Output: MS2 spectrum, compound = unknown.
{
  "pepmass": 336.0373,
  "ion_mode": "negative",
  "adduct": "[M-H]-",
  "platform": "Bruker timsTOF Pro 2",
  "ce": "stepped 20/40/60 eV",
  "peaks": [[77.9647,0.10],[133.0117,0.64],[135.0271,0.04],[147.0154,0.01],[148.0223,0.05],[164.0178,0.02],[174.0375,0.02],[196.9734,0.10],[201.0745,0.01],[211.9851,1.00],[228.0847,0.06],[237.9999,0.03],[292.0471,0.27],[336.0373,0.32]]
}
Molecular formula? C15H15NO4S2. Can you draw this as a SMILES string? CC1C2CN(S(=O)(=O)c3csc4ccccc34)C1(C(=O)O)C2. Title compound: rac-(1R,4S,5S)-2-(1-benzothiophene-3-sulfonyl)-5-methyl-2-azabicyclo[2.1.1]hexane-1-carboxylic acid.
